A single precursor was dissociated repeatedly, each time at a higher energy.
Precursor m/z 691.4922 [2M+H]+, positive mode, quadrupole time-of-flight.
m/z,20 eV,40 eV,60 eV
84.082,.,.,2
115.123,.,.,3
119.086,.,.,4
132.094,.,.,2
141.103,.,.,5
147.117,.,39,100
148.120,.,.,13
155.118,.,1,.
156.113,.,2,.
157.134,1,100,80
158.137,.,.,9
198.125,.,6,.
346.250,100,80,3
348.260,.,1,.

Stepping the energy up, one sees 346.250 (C20H32N3O2+) lose its lead to 147.117 (C11H15+).
Question: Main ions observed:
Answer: 346.250 C20H32N3O2+; 157.134 C8H17N2O+; 147.117 C11H15+
Question: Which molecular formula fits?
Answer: C20H31N3O2
Question: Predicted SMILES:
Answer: CC(=O)N1CCC(CN(C)C(=O)NCc2ccc(C(C)(C)C)cc2)C1
